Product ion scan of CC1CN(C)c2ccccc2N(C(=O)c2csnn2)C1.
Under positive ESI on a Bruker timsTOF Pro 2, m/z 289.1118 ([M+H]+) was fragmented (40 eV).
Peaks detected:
strong (>30%): 133.0766 157.0767 158.0845 199.0873
medium (5-30%): 84.9744 119.0608 120.0684 135.0916 145.0776 146.0841 147.0916 159.0569 162.1155 171.0921 176.1312 185.0713 185.1073 213.1023 219.0587 228.1255
Ion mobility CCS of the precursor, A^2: 159.1
